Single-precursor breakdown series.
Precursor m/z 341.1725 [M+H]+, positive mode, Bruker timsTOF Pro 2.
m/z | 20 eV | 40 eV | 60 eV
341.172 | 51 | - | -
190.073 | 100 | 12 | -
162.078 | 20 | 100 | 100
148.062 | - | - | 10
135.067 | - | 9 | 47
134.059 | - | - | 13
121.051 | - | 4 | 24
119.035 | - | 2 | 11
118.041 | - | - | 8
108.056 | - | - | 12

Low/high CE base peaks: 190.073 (C8H8N5O+) / 162.078 (C7H8N5+).
1. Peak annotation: 190.073 C8H8N5O+; 162.078 C7H8N5+; 134.059 C8H8NO+; 121.051 C5H5N4+; 119.035 C5H3N4+
2. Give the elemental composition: C17H20N6O2
3. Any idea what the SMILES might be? C(C(=O)NCCc1ccccc1OC)N(C)c1ncnc2nc[nH]c12
